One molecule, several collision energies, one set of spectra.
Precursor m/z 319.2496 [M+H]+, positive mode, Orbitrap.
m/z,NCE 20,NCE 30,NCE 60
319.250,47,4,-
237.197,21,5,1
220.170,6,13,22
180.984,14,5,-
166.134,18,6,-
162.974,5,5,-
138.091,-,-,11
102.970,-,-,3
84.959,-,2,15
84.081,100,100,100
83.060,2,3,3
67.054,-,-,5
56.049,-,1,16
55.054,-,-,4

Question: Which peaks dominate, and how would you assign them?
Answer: 237.197 C14H25N2O+, 220.170 C14H22NO+, 166.134 C9H16N3+, 138.091 C8H12NO+, 84.081 C5H10N+, 56.049 C3H6N+
Question: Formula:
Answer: C18H30N4O
Question: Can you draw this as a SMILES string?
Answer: Cc1nccn1CC1CCCN1C(=O)CC1(CN)CCCCC1
